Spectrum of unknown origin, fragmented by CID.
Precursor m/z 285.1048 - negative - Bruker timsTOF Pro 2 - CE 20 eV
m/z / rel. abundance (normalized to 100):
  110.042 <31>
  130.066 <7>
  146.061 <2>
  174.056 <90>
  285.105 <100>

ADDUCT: [M-H]-
NEUTRAL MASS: 286.1118
FRAGMENTS: 174.056 C10H8NO2-, 130.066 C9H8N-, 110.042 C6H5FN-
FORMULA: C16H15FN2O2
GROUPS: amide, benzene ring, aryl fluoride
SMILES: Cc1ccc(C(=O)NCC(=O)Nc2ccc(F)cc2)cc1
